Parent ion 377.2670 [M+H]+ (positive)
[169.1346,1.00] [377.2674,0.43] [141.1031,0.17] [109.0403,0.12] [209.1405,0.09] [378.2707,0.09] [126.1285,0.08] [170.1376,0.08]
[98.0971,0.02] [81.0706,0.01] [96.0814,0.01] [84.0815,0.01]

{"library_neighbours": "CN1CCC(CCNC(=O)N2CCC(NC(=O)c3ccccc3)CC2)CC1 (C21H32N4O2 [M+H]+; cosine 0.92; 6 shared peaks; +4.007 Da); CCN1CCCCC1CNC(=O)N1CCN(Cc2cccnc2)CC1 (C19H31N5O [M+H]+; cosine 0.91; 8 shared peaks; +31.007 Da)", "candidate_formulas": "C19H32N6O2 (+2.8 ppm), C21H41ClOS (+8.1 ppm), C11H31F3N10O (-9.9 ppm); 26 CHNOPSFCl formulas within 10 ppm", "formula": "C19H32N6O2", "smiles": "CCN1CCCCC1CNC(=O)N1CCC(NC(=O)c2cnn(C)c2)CC1", "instrument": "Bruker timsTOF Pro 2", "collision_energy": "20/40/60 eV combined", "ccs": "190.1"}
